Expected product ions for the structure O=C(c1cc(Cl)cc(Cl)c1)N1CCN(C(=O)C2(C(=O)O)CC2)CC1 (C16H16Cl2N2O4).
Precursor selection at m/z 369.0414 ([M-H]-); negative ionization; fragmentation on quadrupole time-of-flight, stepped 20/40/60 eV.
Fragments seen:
#m/z	int
110.060	34
111.056	4
142.029	3
144.962	44
178.007	15
179.085	3
213.982	42
289.077	5
325.051	100
369.040	16
Collision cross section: 197.8
